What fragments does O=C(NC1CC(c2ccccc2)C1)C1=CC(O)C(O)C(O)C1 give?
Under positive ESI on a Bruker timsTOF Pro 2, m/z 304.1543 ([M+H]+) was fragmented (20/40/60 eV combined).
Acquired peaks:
91.0543,947(C7H7+) 115.0547,120(C9H7+) 116.0620,216(C9H8+) 129.0702,147(C10H9+) 131.0860,1000(C10H11+) 139.0398,72(C7H7O3+) 286.1447,241(C17H20NO3+) 304.1545,233(C17H22NO4+)
